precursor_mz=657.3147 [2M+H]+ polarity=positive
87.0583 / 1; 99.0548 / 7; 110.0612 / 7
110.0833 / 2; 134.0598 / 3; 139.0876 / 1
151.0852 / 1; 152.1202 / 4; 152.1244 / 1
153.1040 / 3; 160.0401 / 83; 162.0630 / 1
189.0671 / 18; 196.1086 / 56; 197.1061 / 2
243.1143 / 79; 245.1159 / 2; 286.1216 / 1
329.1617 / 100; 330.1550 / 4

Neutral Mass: 328.1535
Formula: C17H20N4O3
Fragments: 329.1617 C17H21N4O3+; 243.1143 C14H15N2O2+; 196.1086 C9H14N3O2+; 189.0671 C10H9N2O2+; 160.0401 C9H6NO2+
Groups: amide, urea, pyridine, piperidine, furan
Smiles: Cc1ccc2oc(C(=O)N3CCCC(N4CCNC4=O)C3)cc2n1
Instrument: Bruker timsTOF Pro 2
Collision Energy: 60 eV
Ccs: 244.6
